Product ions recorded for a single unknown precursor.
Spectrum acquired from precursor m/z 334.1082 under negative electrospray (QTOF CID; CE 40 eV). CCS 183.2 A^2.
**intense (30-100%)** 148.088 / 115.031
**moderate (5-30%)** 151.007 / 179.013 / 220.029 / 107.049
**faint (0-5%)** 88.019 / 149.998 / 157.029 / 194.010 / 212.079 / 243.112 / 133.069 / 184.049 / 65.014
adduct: [M-H]-
formula: C15H18ClN5O2
smiles: CC1(C)CC(NC(=O)c2ccc(-n3cnnn3)cc2Cl)CCO1
